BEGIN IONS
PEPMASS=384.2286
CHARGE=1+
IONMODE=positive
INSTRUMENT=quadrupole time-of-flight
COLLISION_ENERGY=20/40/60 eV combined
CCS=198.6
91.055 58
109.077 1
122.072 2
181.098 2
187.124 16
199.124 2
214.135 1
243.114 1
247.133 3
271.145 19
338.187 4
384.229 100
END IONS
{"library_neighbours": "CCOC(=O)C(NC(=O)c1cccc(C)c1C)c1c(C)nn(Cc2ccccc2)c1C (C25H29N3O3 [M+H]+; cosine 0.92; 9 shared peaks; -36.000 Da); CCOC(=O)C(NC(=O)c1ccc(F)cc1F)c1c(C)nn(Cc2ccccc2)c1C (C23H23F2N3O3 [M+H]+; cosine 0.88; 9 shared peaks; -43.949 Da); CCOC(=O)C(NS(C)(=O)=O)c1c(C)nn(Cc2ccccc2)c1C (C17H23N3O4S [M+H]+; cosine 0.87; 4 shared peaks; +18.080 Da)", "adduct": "[M+H]+", "candidate_formulas": "C13H31FN7O3P (+0.8 ppm), C22H29N3O3 (+1.1 ppm), C19H33ClF3NO (+2.7 ppm), C14H33N5O5S (+2.8 ppm), C12H27F6N7 (-4.9 ppm); 47 CHNOPSFCl formulas within 10 ppm", "formula": "C22H29N3O3", "smiles": "CCOC(=O)C(NC(=O)C1CCCC1)c1c(C)nn(Cc2ccccc2)c1C"}
